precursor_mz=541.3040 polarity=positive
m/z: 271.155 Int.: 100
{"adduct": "[2M+H]+", "formula": "C15H18N4O", "fragments": "271.155 C15H19N4O+", "instrument": "Bruker timsTOF Pro 2", "collision_energy": "20 eV", "ccs": "224.6"}
